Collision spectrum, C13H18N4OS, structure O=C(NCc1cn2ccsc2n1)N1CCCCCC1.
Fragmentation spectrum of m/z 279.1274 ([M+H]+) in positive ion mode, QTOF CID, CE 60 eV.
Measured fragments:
HIGH, > 30 % | 111.002, 137.017 [C6H5N2S+]
MID, 5–30 % | 110.006
LOW, ≤ 5 % | 98.097 [C6H12N+], 100.113 [C6H14N+]
Ion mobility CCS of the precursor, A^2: 164.0
